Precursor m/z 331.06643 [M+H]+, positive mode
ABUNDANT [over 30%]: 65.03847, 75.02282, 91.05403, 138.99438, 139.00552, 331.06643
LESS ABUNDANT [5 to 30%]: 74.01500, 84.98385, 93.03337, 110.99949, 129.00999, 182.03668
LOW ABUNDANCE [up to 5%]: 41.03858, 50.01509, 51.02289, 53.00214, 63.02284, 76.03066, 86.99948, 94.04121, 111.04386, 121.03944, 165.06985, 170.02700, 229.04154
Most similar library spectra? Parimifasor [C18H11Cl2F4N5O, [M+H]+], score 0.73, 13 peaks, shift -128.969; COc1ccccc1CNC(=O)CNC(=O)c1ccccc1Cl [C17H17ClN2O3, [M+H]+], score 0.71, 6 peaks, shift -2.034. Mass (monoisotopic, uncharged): 330.0594. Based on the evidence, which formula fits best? C17H15ClN2OS. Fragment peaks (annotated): 138.99438 C7H4ClO+; 91.05403 C7H7+; 75.02282 C6H3+. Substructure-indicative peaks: 91.05403 = benzyl/tropylium. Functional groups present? amide, thioether, benzene ring, aryl chloride. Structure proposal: c1ccc(CSC2=NCCN2C(=O)c2ccccc2Cl)cc1. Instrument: Orbitrap ID-X, MSn scans merged into one pseudo-MS2. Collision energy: NCE 20/30/40/60 merged.
